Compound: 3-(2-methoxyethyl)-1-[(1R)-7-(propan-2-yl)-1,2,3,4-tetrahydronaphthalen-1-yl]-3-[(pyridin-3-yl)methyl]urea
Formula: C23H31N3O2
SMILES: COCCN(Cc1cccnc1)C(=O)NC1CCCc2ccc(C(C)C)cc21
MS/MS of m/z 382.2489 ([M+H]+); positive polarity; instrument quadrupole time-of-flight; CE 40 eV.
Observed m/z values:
**above 30% of base peak** 131.086 [C10H11+],173.133 [C13H17+],94.065 [C6H8N+],92.050 [C6H6N+],167.118 [C9H15N2O+]
**5-30%** 135.092 [C8H11N2+],178.098 [C9H12N3O+],210.124 [C10H16N3O2+],117.070 [C9H9+],161.072 [C9H9N2O+],188.143 [C13H18N+]
**below 5%** 382.250 [C23H32N3O2+],109.076 [C6H9N2+],108.069 [C6H8N2+],165.103 [C9H13N2O+],124.076
CCS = 193.3
